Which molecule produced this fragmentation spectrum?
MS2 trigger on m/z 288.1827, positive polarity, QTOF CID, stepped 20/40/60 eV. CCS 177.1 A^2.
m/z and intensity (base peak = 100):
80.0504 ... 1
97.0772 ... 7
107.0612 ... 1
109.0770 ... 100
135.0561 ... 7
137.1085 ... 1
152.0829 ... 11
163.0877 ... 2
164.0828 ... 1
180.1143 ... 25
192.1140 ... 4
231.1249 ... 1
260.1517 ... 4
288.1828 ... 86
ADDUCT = [M+H]+
NEUTRAL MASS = 287.1746
PRECURSOR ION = C15H22N5O+
FRAGMENTS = 180.1143 C9H14N3O+, 152.0829 C7H10N3O+, 109.0770 C6H9N2+
FORMULA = C15H21N5O
RDBE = 8
GROUPS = amide, pyrazole
SMILES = Cc1c(CNC(=O)c2c(C3CCC3)cnn2C)cnn1C
